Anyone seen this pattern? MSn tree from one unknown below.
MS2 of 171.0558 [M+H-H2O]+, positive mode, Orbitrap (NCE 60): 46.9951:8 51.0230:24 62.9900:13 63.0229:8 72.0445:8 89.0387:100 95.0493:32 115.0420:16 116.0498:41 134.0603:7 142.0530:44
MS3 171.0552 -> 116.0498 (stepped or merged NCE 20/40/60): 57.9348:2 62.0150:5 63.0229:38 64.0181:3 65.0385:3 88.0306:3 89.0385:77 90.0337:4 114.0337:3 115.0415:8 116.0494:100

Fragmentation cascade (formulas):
C10H7N2O+ -(C2HNO)-> C8H6N+
FORMULA: C10H8N2O2
SMILES: c1(C(=O)O)ccn(-c2ccccc2)n1
